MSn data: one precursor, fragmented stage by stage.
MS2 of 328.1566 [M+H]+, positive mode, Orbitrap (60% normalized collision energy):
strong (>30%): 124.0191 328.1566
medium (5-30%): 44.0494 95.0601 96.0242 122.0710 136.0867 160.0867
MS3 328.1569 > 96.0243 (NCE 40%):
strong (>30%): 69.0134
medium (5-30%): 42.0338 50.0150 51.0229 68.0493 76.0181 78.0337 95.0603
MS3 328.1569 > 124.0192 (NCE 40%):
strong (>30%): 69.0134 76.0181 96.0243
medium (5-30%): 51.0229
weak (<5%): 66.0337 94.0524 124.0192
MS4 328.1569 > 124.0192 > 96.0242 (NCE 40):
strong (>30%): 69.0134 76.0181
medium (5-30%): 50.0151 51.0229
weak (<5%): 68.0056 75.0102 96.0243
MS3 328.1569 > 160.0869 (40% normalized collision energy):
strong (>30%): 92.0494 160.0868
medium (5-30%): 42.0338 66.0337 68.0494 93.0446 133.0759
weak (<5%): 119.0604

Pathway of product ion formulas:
C17H19FN5O+ -(C12H16N4O)-> C5H3FN+
C17H19FN5O+ -(C11H16N4)-> C6H3FNO+ -(CO)-> C5H3FN+
C17H19FN5O+ -(C8H9FN2O)-> C9H10N3+
- Give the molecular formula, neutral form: C17H18FN5O
- Please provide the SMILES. Cc1cc(N2CC3CN(C(=O)c4ccncc4F)CC3C2)ncn1
